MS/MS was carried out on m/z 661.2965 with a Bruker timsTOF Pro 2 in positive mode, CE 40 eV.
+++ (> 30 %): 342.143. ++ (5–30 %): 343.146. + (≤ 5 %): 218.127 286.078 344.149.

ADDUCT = [2M+Na]+
PRECURSOR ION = C32H42N6NaO8+
FRAGMENTS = 342.143 C16H21N3NaO4+
FORMULA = C16H21N3O4
SMILES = O=C(O)c1ccc(CN(C)C(=O)c2cc(C)n(C(C)(C)C)n2)o1
NAME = 5-{[1-(1-tert-butyl-5-methyl-1H-pyrazol-3-yl)-N-methylformamido]methyl}furan-2-carboxylic acid
